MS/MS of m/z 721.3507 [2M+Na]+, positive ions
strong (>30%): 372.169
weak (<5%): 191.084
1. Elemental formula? C18H24FN3O3
2. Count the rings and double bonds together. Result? 8
3. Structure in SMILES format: CC(=O)N1CCC(NC(=O)N2CCOC(c3ccccc3F)C2)CC1
4. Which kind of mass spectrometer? Bruker timsTOF Pro 2
5. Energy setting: 20/40/60 eV combined
6. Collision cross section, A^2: 254.2
